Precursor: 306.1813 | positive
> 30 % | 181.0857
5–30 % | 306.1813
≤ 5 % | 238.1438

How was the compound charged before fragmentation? [M+H]+
What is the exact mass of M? 305.1739
Formula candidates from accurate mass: C16H23N3O3 (+0.3 ppm), C10H24N7O2P (+3.6 ppm), C11H23F4N3O2 (+4.5 ppm); 7 CHNOPSFCl formulas within 5 ppm
Provide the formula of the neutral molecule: C16H23N3O3
Determine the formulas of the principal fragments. 181.0857 C10H13O3+
What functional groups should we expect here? methoxy, secondary amine, benzene ring, imidazole
Which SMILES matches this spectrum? N(CCCn1ccnc1)Cc1cc(OC)c(OC)cc1OC
MS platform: Orbitrap ID-X
Which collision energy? NCE 20%
